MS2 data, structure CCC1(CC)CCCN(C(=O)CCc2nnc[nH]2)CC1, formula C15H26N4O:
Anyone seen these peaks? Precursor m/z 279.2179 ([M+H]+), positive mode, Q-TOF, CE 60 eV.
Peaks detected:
96.056   1.00 C4H6N3+
124.051   0.11 C5H6N3O+
156.176   0.06 C10H22N+
Collision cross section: 170.5
